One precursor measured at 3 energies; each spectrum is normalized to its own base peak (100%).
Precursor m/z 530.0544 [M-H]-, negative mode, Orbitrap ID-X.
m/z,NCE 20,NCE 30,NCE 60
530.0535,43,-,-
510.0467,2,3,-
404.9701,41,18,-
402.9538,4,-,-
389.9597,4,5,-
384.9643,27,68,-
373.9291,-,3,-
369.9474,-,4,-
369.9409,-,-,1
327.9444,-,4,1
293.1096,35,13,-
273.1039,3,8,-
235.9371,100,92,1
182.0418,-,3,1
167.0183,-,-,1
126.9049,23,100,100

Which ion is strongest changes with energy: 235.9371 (C6H4FIN-) at the low end, 126.9049 (I-) at the high end.
FORMULA	C21H21F3IN3O2
CLASS	Benzoic acids and derivatives
SMILES	O=C(c1ccc(F)c(F)c1Nc1ccc(I)cc1F)N1CC(O)(C2CCCCN2)C1
NAME	Cobimetinib
